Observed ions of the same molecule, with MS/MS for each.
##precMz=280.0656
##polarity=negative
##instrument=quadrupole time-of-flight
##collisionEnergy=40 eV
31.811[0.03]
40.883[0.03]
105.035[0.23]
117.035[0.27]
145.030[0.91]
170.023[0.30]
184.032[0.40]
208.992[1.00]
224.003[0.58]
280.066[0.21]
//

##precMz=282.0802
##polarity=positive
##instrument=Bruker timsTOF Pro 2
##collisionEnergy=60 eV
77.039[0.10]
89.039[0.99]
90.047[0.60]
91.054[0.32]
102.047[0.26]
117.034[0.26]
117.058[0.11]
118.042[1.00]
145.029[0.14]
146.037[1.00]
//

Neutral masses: 281.0729 from 280.0656 as [M-H]-, 281.0729 from 282.0802 as [M+H]+.
Write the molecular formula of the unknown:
C13H15NO4S
Fragment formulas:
from the [M-H]- precursor, 224.003 C9H6NO4S-; 208.992 C9H5O4S-; 145.030 C9H5O2-; 117.035 C8H5O-
2D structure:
CC(C)(C)NS(=O)(=O)c1ccc2oc(=O)ccc2c1
